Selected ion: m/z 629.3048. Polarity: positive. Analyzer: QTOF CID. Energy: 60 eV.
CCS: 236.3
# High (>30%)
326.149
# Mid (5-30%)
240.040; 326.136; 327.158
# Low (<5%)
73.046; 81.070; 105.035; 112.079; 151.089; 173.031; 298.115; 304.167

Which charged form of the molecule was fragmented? [2M+Na]+. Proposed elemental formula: C16H21N3O3. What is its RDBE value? 8. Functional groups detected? amide; pyridine; piperidine. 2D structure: CC(=O)N1CCCC(C(=O)N2CCOc3nc(C)ccc32)C1.
